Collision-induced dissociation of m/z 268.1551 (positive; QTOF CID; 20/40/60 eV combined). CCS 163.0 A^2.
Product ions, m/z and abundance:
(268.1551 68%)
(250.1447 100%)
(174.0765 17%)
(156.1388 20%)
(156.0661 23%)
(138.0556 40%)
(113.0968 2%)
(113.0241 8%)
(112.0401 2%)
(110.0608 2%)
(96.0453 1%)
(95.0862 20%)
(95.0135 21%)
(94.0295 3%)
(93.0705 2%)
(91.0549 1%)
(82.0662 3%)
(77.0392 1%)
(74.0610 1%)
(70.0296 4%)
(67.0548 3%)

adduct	[M+H]+
formula	C14H21NO4
groups	carboxylic acid, amide, morpholine
smiles	O=C(O)C1CC1C(=O)N1CCOC2(CCCCC2)C1
name	2-{1-oxa-4-azaspiro[5.5]undecane-4-carbonyl}cyclopropane-1-carboxylic acid
